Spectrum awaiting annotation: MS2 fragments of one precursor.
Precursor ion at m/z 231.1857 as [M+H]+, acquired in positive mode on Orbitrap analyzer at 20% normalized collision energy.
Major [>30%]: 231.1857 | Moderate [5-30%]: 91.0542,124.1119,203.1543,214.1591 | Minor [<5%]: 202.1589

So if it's [M+H]+, the molecule itself is 231.1857 - 1.0073 = 230.1784 Da.
Candidates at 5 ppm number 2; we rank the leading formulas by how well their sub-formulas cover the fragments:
C15H22N2 +0.5 ppm, 100%
C12H23FN2O -4.4 ppm, 49%
A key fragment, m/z 202.1589, matches C14H20N+ derived from C15H22N2 and has no counterpart in C12H23FN2O.
C15H22N2 (+0.5 ppm, RDBE 6) gives the best fit to the product ions.
Formulas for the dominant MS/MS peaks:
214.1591 C15H20N+, loss of ammonia (H3N)
203.1543 C13H19N2+, loss of ethylene (C2H4)
202.1589 C14H20N+, loss of CH3N
124.1119 C8H14N+, loss of C7H9N
91.0542 C7H7+, loss of C8H16N2; benzyl/tropylium
Each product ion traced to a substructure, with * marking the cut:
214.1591 *CCC1(C*)CCCCN1Cc1ccccc1
124.1119 *CCCCC1(*)CCNC1
91.0542 *Cc1ccccc1
Solution: 6-benzyl-2,6-diazaspiro[4.5]decane (C15H22N2), SMILES c1ccc(CN2CCCCC23CCNC3)cc1.
